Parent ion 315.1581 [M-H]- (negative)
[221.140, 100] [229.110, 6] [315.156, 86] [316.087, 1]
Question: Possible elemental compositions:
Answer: C10H23F3N6S (-1.0 ppm), C15H20N6O2 (+1.9 ppm), C10H21ClN10 (+4.6 ppm), C10H20F4N6O (+6.0 ppm), C23H21F (+8.4 ppm); 32 CHNOPSFCl formulas within 10 ppm
Question: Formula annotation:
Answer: C15H20N6O2
Question: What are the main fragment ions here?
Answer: 229.110 C12H13N4O-, 221.140 C11H17N4O-
Question: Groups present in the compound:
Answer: amide; methoxy; pyrrolidine; pyrazole
Question: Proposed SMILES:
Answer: COCc1n[nH]c(C2CN(C(=O)c3cn[nH]c3)CC2C2CC2)n1
Question: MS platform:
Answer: Bruker timsTOF Pro 2
Question: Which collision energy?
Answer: stepped 20/40/60 eV
Question: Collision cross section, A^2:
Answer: 187.8
